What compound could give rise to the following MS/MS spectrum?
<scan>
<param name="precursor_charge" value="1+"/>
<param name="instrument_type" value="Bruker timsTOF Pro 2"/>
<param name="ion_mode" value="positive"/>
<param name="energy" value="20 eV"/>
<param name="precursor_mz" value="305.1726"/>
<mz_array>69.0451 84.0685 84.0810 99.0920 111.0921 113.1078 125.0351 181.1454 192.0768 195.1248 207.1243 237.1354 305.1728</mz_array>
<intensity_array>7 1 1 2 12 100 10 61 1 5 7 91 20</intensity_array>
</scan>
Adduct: [M+H]+
Neutral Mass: 304.1648
Precursor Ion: C14H21N6O2+
Formula: C14H20N6O2
Groups: tertiary amine, urea, piperazine, imidazole
Smiles: c1(NC(=O)N2CCN(CC)C(c3ncc[nH]3)C2)cc(C)on1
